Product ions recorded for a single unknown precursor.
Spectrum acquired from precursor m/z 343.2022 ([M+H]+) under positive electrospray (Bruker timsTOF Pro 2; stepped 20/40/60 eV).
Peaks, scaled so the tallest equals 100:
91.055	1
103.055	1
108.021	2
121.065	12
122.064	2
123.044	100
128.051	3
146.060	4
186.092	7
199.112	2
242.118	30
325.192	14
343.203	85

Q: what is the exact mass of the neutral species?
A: 342.1943
Q: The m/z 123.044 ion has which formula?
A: C7H7O2+
Q: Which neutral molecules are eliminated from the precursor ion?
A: H2O (water) to 325.192
Q: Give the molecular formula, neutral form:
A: C20H26N2O3
Q: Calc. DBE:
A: 9
Q: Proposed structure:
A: CCc1ccc(C(=O)Nc2ccc(CCN3CCC(O)CC3)cc2)o1
